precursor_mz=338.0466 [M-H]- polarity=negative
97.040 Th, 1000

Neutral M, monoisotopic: 339.0541. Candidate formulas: C9H20F2NO4PS2 (-0.2 ppm), C15H15Cl2N3O2 (-0.8 ppm), C9H12F2N5O5P (-1.6 ppm), C9H15FN5O4PS (-8.2 ppm); 102 CHNOPSFCl formulas within 10 ppm. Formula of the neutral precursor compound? C15H15Cl2N3O2. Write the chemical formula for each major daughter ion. 97.040 C4H5N2O-. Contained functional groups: amide; benzene ring; aryl chloride. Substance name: 2-(2,3-dichlorophenyl)-N-[2-(3-methyl-1,2,4-oxadiazol-5-yl)ethyl]cyclopropane-1-carboxamide. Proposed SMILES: Cc1noc(CCNC(=O)C2CC2c2cccc(Cl)c2Cl)n1. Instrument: Bruker timsTOF Pro 2. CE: 40 eV. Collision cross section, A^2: 185.7.
